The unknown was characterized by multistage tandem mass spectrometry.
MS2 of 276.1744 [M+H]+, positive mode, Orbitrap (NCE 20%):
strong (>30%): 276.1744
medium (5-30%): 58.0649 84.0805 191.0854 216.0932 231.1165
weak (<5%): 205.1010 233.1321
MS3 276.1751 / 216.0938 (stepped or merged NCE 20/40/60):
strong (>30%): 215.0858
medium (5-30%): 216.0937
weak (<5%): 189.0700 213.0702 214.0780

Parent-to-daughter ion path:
C20H22N+, minus C3H10N gives C17H12+
Which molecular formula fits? C20H21N. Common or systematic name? cyclobenzaprine. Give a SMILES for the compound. CN(C)CCC=C1c2ccccc2C=Cc2ccccc21.
